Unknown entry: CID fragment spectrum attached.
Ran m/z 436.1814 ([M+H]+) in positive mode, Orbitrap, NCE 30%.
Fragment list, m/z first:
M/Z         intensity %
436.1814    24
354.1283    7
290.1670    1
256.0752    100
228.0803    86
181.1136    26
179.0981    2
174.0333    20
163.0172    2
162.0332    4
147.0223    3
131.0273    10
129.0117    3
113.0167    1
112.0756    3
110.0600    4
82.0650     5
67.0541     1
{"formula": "C20H26FN5O3S", "smiles": "c1c(S(=O)(=O)N2CCC(C(=O)N3CCN(c4ccc(F)cc4)CC3)CC2)ncn1C", "name": "1-(4-FLUOROPHENYL)-4-{1-[(1-METHYL-1H-IMIDAZOL-4-YL)SULFONYL]PIPERIDINE-4-CARBONYL}PIPERAZINE"}
